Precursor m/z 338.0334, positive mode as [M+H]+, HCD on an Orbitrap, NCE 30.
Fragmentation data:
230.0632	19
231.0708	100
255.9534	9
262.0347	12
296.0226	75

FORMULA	C15H15NO2S3
SMILES	COc1ccc2c(c1)N(C(C)=O)C(C)(C)c1ssc(=S)c1-2
